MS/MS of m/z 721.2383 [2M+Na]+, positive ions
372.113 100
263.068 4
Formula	C17H17F2N3O3
Fragments	372.113 C17H17F2N3NaO3+
Instrument	Bruker timsTOF Pro 2
Collision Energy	20/40/60 eV combined
Ccs	240.3
